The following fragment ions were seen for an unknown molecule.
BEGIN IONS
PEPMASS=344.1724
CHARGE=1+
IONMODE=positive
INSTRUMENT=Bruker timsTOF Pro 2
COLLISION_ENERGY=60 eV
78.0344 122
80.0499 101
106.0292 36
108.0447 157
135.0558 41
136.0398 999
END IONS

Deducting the [M+H]+ adduct from the precursor gives 344.1724 - 1.0073 = 343.1651 Da.
Mass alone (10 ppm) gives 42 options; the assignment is C17H21N5O3, error +2.0 ppm, RDBE 10.
MS2 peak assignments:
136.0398 C7H6NO2+, loss of C10H16N4O
135.0558 C7H7N2O+, loss of C10H15N3O2
108.0447 C6H6NO+, loss of C11H16N4O2
106.0292 C6H4NO+, loss of C11H18N4O2
80.0499 C5H6N+, loss of C12H16N4O3
78.0344 C5H4N+, loss of C12H18N4O3
Compound: O=C(c1cccn(C)c1=O)N1CCN(c2nccc(OCC)n2)CC1; Formula: C17H21N5O3
